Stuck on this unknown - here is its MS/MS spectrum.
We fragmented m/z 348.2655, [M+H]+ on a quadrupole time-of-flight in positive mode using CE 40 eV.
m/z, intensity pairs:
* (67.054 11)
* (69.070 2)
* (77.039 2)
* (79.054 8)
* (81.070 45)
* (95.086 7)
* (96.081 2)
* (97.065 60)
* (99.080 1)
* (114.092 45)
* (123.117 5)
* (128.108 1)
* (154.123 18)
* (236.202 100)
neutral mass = 347.2573
precursor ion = C20H34N3O2+
fragments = 236.202 C15H26NO+, 154.123 C9H16NO+, 114.092 C6H12NO+, 97.065 C6H9O+, 81.070 C6H9+
formula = C20H33N3O2
rdbe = 6
groups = secondary amine
smiles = CC(C)c1noc(C(NC2CCCC(C3CC3)C2)C2CCOCC2)n1
